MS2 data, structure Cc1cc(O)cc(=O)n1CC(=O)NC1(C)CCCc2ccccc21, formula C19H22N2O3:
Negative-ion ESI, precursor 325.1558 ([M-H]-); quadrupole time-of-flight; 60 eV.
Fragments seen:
30-100%: 94.0670 [C6H8N-]	96.0464 [C5H6NO-]	124.0402 [C6H6NO2-]	136.0401 [C7H6NO2-]
5-30%: 80.0510 [C5H6N-]	81.0222 [C4H3NO-]	81.0344 [C5H5O-]	82.0305 [C4H4NO-]	92.0509 [C6H6N-]	94.0300 [C5H4NO-]	95.0142 [C5H3O2-]	108.0458 [C6H6NO-]	109.0291 [C6H5O2-]	111.0446	122.0237 [C6H4NO2-]	123.0323 [C6H5NO2-]	138.0557 [C7H8NO2-]	164.0348 [C8H6NO3-]
0-5%: 120.0444 [C7H6NO-]	149.0107 [C7H3NO3-]
Ion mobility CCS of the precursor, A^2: 179.4
